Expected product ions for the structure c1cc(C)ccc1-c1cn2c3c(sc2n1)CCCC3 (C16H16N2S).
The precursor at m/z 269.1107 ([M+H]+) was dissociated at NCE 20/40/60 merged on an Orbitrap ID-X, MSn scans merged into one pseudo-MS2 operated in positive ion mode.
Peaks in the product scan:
- 79.0540 [3]
- 105.0696 [3]
- 117.0570 [4]
- 130.0649 [4]
- 131.0727 [10]
- 142.0523 [3]
- 157.0758 [6]
- 162.0371 [5]
- 189.0481 [2]
- 226.0562 [3]
- 227.0764 [3]
- 241.0796 [48]
- 269.1106 [100]
